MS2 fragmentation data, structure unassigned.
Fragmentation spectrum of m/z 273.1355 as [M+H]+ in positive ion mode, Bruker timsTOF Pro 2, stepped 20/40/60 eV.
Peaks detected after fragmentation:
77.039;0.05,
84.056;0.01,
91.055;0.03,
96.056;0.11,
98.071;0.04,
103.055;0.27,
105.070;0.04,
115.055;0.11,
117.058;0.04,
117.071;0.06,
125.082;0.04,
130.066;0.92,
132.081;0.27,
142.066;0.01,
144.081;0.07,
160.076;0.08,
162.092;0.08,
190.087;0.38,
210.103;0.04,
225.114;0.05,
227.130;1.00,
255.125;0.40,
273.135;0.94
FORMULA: C14H16N4O2
GROUPS: carboxylic acid; tertiary amine; benzene ring
SMILES: Cc1n[nH]c(CN2Cc3ccccc3C(C(=O)O)C2)n1
NAME: 2-[(3-methyl-1H-1,2,4-triazol-5-yl)methyl]-1,2,3,4-tetrahydroisoquinoline-4-carboxylic acid
